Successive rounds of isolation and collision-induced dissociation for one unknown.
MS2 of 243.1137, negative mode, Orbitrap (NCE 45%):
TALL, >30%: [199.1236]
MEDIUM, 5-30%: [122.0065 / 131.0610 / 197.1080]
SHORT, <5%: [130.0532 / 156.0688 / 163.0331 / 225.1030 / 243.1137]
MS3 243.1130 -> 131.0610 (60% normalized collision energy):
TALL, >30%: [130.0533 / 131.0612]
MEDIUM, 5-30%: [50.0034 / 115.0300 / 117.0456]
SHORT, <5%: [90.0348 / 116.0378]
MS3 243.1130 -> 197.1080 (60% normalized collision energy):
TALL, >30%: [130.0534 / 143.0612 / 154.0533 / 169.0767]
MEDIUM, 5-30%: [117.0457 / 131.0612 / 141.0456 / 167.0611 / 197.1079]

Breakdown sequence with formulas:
C14H15N2O2- -(C6H8O2)-> C8H7N2-
C14H15N2O2- -(CH2O2)-> C13H13N2-
Adduct: [M-H]-
Formula: C14H16N2O2
Smiles: c1cccc2[nH]c(C3CCCCC3C(=O)O)nc12
